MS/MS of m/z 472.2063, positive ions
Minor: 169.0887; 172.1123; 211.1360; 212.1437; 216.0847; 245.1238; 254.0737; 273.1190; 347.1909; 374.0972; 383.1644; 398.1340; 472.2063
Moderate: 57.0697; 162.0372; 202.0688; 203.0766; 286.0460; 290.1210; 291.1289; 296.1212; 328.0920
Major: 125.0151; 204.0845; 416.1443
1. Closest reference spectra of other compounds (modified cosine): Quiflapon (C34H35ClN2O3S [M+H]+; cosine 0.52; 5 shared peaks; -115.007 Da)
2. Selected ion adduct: [M+H]+
3. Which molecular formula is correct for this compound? C27H34ClNO2S
4. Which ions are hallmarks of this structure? 125.0151 = chlorobenzyl; 57.0697 = butyl cation
5. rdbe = 11
6. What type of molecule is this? Indoles and derivatives / N-alkylindoles
7. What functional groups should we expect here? carboxylic acid, thioether, benzene ring, indole, aryl chloride
8. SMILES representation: CC(C)c1ccc2c(c1)c(SC(C)(C)C)c(CC(C)(C)C(=O)O)n2Cc1ccc(Cl)cc1
9. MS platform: Orbitrap ID-X
10. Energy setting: merged NCE 15/20/60
